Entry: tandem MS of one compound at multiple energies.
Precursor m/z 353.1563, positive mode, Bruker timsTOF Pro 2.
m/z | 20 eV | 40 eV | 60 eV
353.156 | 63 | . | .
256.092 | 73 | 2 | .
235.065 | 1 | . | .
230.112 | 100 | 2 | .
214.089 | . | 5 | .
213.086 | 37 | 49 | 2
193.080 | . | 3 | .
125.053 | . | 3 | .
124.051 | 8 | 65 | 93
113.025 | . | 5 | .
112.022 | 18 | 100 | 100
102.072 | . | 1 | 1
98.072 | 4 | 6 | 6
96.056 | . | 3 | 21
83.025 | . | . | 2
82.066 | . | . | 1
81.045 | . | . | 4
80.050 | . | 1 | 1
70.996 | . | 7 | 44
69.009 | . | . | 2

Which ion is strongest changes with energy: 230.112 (C10H17FN3S+) at the low end, 112.022 (C5H6NS+) at the high end.
adduct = [M+H]+
fragments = 256.092 C11H15FN3OS+; 230.112 C10H17FN3S+; 213.086 C10H14FN2S+; 124.051 C5H6N3O+; 112.022 C5H6NS+; 96.056 C4H6N3+
formula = C15H21FN6OS
smiles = Cc1nc(CN2CC(F)CC2CNC(=O)Nc2ccn(C)n2)cs1
